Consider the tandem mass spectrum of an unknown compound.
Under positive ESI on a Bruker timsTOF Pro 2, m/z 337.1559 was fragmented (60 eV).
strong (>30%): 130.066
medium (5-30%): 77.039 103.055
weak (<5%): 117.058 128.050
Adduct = [M+H]+
Precursor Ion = C20H21N2O3+
Diagnostic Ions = 130.066 = indolylmethyl (quinolinium); 77.039 = phenyl
Formula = C20H20N2O3
Groups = ester, amide, benzene ring, indole
Smiles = CCCOC(=O)c1ccc(NC(=O)Cc2c[nH]c3ccccc23)cc1
Name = propyl 4-[2-(1H-indol-3-yl)acetamido]benzoate
